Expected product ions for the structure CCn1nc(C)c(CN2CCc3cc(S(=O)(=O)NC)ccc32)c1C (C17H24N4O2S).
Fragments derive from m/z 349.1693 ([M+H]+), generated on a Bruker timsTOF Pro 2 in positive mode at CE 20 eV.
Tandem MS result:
abundant (over 30%)	137.1078 254.1656 318.1277
low abundance (up to 5%)	349.1697 320.1258
Ion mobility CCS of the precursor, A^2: 193.1
